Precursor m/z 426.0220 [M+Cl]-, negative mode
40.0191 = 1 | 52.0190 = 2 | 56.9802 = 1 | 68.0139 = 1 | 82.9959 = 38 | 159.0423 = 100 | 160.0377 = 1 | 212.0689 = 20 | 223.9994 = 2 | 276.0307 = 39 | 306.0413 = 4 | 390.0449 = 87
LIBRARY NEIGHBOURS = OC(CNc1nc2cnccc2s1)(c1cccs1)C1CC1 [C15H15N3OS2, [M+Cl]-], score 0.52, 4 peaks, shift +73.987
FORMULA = C16H16F3NO3S2
FRAGMENTS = 390.0449 C16H15F3NO3S2-, 306.0413 C12H11F3NO3S-, 276.0307 C11H9F3NO2S-, 82.9959 C4H3S-
RDBE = 8
SMILES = O=S(=O)(NC1(c2cccs2)CCOCC1)c1ccc(C(F)(F)F)cc1
INSTRUMENT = Orbitrap ID-X, MSn scans merged into one pseudo-MS2
COLLISION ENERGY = NCE 15/20/40/60 merged
